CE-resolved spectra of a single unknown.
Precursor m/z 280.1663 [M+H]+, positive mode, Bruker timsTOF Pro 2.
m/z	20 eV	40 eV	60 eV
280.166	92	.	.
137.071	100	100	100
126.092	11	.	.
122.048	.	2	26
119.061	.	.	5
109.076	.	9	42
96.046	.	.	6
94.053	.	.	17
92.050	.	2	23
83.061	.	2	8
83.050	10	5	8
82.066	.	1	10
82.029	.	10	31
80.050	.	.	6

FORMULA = C14H21N3O3
SMILES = n1c(CC)c(C(=O)N2CCOC3(CCOC3)C2)cn1C
